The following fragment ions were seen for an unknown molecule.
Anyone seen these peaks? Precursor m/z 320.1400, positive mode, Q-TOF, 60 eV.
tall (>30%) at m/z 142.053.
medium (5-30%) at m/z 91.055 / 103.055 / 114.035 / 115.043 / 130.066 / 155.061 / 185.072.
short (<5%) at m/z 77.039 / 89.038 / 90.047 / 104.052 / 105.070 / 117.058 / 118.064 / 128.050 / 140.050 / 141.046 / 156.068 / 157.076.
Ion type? [M+H]+
What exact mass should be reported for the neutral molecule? 319.1321
What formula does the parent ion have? C19H18N3O2+
What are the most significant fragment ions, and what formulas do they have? 185.072 C11H9N2O+, 155.061 C10H7N2+, 142.053 C9H6N2+, 115.043 C8H5N+, 91.055 C7H7+
Which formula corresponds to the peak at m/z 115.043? C8H5N+
Loss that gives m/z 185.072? C8H9NO
What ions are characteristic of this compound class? 77.039 = phenyl
Anyone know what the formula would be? C19H17N3O2
Degree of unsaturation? 13
Substructure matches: amide; benzene ring
Name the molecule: N-(3-methylphenyl)-1-(4-methylphenyl)-4-oxo-1,4-dihydropyridazine-3-carboxamide
Which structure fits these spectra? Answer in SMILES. Cc1ccc(-n2ccc(=O)c(C(=O)Nc3cccc(C)c3)n2)cc1
